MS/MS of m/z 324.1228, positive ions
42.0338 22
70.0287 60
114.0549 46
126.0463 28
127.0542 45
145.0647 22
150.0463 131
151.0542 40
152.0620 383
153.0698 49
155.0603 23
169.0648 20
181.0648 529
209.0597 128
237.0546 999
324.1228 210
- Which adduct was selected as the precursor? [M+H]+
- Anyone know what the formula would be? C19H17NO4
- Chemotaxonomic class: 2-arylbenzofuran flavonoids
- Predicted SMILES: O=C(c1c(-c2ccccc2)oc2ccc(O)cc12)N1CCOCC1
- Instrument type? Orbitrap ID-X, MSn scans merged into one pseudo-MS2
- CE: stepped or merged NCE 20/30/40/60
